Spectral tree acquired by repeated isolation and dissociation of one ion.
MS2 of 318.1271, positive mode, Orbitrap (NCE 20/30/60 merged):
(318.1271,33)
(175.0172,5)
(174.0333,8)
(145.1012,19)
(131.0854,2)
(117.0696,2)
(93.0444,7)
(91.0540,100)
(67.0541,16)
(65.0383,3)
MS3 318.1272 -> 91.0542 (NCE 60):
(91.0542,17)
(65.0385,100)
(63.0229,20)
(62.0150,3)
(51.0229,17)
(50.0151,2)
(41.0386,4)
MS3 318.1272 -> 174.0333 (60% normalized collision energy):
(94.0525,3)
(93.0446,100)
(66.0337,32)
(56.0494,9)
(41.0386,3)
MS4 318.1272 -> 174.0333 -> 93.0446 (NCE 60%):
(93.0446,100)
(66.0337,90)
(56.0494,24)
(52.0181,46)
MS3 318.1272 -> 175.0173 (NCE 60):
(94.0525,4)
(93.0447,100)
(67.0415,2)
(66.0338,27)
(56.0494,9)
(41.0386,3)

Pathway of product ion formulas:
C16H20N3O2S+ -(C9H13N3O2S)-> C7H7+
C16H20N3O2S+ -(C11H12)-> C5H8N3O2S+ -(H3NO2S)-> C5H5N2+
{"adduct": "[M+H]+", "formula": "C16H19N3O2S", "smiles": "NS(=O)(=O)c1cccnc1NCC1(c2ccccc2)CCC1"}
